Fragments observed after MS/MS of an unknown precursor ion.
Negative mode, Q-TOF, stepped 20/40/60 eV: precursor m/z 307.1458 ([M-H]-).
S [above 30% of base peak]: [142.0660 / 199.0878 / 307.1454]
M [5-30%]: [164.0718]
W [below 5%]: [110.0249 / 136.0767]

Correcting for [M-H]-, the parent compound comes out at 307.1458 + 1.0073 = 308.1531 Da.
Got 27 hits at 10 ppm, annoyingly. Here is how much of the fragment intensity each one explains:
C16H21FN2O3 -1.8 ppm, 100%
C19H20N2O2 +1.9 ppm, 100%
C9H18F2N8O2 +3.2 ppm, 100%
Rather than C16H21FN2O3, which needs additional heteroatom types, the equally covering C19H20N2O2 is selected (+1.9 ppm, RDBE 11).
Key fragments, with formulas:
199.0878 C12H11N2O-, loss of C7H8O
164.0718 C9H10NO2-, loss of C10H9N
142.0660 C10H8N-, loss of C9H11NO2
Give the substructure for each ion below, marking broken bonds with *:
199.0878 *NCC(=O)Nc1cccc2ccccc12
164.0718 *C(=O)CNC(=O)C1CC=CCC1
142.0660 *Nc1cccc2ccccc12
Note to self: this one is C(NC(=O)C1CC=CCC1)C(=O)Nc1cccc2ccccc12, C19H20N2O2.
